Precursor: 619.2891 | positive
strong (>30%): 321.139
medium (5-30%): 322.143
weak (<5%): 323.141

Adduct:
[2M+Na]+
Elemental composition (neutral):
C15H20F2N2O2
Parent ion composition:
C30H40F4N4NaO4+
Instrument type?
Bruker timsTOF Pro 2
Which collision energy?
40 eV
Collision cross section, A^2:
253.9
